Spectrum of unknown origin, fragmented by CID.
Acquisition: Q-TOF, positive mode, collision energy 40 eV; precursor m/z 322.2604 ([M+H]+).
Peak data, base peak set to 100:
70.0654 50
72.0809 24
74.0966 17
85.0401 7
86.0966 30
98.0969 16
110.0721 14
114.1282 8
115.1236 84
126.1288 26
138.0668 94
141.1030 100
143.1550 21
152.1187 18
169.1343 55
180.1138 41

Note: [M+H]+ assumed; M = 322.2604 - 1.0073 = 321.2531 Da.
10 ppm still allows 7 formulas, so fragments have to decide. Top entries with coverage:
C17H31N5O +0.8 ppm, 100%
C14H32FN5O2 -2.7 ppm, 46%
C15H36N3O2P -4.3 ppm, 46%
C14H35N5OS -9.7 ppm, 46%
The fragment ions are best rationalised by C17H31N5O (delta +0.8 ppm, RDBE 5).
Fragment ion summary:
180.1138 C9H14N3O+, loss of C8H18N2
169.1343 C9H17N2O+, loss of C8H15N3
141.1030 C7H13N2O+, loss of C10H19N3
138.0668 C6H8N3O+, loss of C11H24N2
115.1236 C6H15N2+, loss of C11H17N3O
86.0966 C5H12N+, loss of C12H20N4O
70.0654 C4H8N+, loss of C13H24N4O; pyrrolinium (proline/pyrrolidine immonium)
All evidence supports C17H31N5O with the connectivity CCN(CC)C1CCN(C(=O)Nc2c(C)nn(C(C)C)c2C)C1.
